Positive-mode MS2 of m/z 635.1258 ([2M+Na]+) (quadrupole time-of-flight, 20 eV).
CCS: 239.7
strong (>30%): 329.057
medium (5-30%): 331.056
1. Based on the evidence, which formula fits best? C14H14N2O4S
2. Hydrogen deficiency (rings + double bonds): 9
